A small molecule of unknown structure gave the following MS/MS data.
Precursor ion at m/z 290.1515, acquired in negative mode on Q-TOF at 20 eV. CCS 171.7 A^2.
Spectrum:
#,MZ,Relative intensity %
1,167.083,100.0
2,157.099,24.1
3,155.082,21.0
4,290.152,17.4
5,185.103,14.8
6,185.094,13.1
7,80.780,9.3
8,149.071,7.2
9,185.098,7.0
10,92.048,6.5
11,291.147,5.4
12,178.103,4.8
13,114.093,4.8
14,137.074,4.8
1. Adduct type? [M-H]-
2. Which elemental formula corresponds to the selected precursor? C15H20N3O3-
3. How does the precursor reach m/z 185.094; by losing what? C7H7N
4. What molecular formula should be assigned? C15H21N3O3
5. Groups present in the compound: amide, lactam, alcohol, pyridine
6. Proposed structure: O=C(CN1CCCCC(O)C1=O)NCCc1ccncc1
